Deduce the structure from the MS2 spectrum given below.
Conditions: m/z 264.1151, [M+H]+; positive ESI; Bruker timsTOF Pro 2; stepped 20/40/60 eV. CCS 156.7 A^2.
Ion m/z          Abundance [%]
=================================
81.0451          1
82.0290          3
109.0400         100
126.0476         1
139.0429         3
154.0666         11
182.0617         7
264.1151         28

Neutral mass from [M+H]+: 264.1151 - 1.0073 = 263.1078 Da.
Accurate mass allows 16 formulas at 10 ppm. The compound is C13H14FN3O2 (+3.1 ppm, 8 rings plus double bonds).
Fragment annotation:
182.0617 C9H9FNO2+, loss of C4H6N2
154.0666 C8H9FNO+, loss of C5H6N2O
109.0400 C5H5N2O+, loss of C8H10FNO
Structural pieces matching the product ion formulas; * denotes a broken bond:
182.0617 *C(=O)N(C)c1ccc(OC)c(F)c1
154.0666 *N(C)c1ccc(OC)c(F)c1
109.0400 *C(=O)c1cnn(C)c1
Record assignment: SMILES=c1cc(N(C)C(=O)c2cnn(C)c2)cc(F)c1OC; formula=C13H14FN3O2
Isomers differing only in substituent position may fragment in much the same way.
